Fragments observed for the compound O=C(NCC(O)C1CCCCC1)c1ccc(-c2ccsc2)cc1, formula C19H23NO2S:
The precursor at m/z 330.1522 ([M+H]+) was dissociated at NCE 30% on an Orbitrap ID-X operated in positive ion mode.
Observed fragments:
x <- c(187.021, 330.149, 209.061, 126.128)
intensity <- c(100, 12, 12, 8)
